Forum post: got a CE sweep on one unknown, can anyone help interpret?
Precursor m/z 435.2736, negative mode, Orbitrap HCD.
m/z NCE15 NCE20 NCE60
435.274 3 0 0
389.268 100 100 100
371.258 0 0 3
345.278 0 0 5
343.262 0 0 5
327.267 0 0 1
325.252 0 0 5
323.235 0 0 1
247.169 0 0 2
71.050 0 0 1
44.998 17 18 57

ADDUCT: [M+HCOO]-
FRAGMENTS: 389.268 C24H37O4-, 44.998 CHO2-
FORMULA: C24H38O4
CLASS: Steroids and steroid derivatives / Bile acids, alcohols and derivatives
SMILES: CC(CCC(=O)O)C1CCC2C3CCC4CC(O)CCC4(C)C3CC(=O)C12C
NAME: 12-Ketolithocholic acid
